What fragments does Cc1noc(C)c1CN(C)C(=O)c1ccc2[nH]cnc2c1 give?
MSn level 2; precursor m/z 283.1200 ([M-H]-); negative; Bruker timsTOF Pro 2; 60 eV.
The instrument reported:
m/e        Rel. Int.
82.030     3
88.020     2
89.028     2
115.030    64
116.038    100
117.045    50
129.046    3
142.041    58
144.057    4
145.040    7
156.055    3
170.036    6
171.043    3
172.052    33
174.068    3
183.044    4
CCS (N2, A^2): 169.3
